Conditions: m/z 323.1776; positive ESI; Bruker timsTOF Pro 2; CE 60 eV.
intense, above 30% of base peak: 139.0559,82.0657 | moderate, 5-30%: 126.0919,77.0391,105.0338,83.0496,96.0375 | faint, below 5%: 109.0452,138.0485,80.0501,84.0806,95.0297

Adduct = [M+H]+
Neutral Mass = 322.1693
Formula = C17H23FN2O3
Diagnostic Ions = 109.0452 = fluorobenzyl, 84.0806 = tetrahydropyridinium (piperidine type), 77.0391 = phenyl
Rdbe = 7
Smiles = COc1ccc(CCC(=O)N2CCC(CC(N)=O)CC2)cc1F
